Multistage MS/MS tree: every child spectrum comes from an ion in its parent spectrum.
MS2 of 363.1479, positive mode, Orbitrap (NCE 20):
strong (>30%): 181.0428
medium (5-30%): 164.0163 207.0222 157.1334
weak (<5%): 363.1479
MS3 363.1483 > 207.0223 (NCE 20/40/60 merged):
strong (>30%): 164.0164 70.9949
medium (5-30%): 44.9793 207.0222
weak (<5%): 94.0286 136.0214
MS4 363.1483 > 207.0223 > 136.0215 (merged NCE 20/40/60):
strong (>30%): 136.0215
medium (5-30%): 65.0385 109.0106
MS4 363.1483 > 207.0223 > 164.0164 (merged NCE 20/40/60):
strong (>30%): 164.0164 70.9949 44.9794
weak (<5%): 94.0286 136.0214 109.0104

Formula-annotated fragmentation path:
C17H23N4O3S+ -(C8H16N2O)-> C9H7N2O2S+ -(C2HNO2)-> C7H6NS+
C17H23N4O3S+ -(C8H16N2O)-> C9H7N2O2S+ -(CHNO)-> C8H6NOS+
Question: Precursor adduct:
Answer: [M+H]+
Question: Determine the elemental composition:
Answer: C17H22N4O3S
Question: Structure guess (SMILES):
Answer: CC(=O)N1CCC(CNC(=O)NCc2csc(-c3ccco3)n2)CC1
